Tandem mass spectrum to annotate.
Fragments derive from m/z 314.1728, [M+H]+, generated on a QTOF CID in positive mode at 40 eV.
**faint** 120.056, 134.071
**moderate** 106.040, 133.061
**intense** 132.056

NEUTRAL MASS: 313.1651
PRECURSOR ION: C15H20N7O+
FRAGMENTS: 134.071 C7H8N3+, 132.056 C7H6N3+, 120.056 C6H6N3+, 106.040 C5H4N3+
FORMULA: C15H19N7O
SMILES: OC1(Cn2ccnn2)CCCN(Cc2cn3cccnc3n2)C1
